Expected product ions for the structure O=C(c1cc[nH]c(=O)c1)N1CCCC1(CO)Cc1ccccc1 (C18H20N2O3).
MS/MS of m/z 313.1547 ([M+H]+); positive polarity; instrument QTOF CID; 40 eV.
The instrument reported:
strong (>30%): 91.055 [C7H7+] 122.023 [C6H4NO2+] 94.029 [C5H4NO+]
medium (5-30%): 129.070 [C10H9+] 128.062 [C10H8+] 139.052 [C6H7N2O2+] 174.130 142.075
